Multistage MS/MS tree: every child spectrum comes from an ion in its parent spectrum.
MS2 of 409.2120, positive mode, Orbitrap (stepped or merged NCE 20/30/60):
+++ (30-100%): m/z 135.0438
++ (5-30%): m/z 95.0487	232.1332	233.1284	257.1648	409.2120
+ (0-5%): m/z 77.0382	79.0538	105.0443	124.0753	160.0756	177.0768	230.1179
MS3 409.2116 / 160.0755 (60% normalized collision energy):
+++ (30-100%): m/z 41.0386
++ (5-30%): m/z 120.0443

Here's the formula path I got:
C24H29N2O4+, minus C14H19NO3 gives C10H10NO+
1. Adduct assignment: [M+H]+
2. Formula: C24H28N2O4
3. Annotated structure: COc1ccccc1C(=O)N1CCC(COc2ccccc2C(=O)NC2CC2)CC1
